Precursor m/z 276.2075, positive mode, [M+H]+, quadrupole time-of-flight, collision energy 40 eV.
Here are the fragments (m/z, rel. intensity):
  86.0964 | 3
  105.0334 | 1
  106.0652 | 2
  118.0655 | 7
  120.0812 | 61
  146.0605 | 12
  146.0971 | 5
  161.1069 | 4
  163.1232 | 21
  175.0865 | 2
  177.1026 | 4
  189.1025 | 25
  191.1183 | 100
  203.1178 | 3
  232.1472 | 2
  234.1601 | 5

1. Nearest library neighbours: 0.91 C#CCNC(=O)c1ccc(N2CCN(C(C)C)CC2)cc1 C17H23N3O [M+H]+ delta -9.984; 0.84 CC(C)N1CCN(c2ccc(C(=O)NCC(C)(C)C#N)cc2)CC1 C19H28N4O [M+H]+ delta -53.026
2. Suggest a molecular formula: C16H25N3O
3. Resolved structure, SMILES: CCNC(=O)c1ccc(N2CCN(C(C)C)CC2)cc1
